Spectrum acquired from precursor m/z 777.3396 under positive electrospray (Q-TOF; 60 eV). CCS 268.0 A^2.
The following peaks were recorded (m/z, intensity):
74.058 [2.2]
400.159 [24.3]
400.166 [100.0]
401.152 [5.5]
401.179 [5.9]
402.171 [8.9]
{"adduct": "[2M+Na]+", "formula": "C22H23N3O3", "smiles": "COc1cccc(OC)c1CC(=O)Nc1c2c(nn1-c1ccccc1)CCC2"}
